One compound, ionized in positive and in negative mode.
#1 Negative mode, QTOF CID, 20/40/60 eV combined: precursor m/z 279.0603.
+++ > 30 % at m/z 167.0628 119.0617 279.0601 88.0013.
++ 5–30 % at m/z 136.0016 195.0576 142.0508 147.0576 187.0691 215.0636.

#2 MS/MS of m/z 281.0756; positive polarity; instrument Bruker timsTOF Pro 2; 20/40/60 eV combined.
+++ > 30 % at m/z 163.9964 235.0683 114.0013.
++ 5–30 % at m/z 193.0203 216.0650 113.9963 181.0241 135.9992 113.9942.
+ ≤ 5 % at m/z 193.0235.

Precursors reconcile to 280.0676 from 279.0603 as [M-H]-; 280.0683 from 281.0756 as [M+H]+.
What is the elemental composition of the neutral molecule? C10H11F3N2O4. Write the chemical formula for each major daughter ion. from the [M+H]+ precursor, 235.0683 C9H10F3N2O2+; 193.0235 C8H5N2O4+; 181.0241 C7H5N2O4+; 163.9964 C5HF3NO2+; 135.9992 C4HF3NO+. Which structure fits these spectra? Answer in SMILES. CCCC(NC(=O)c1ncoc1C(F)(F)F)C(=O)O.
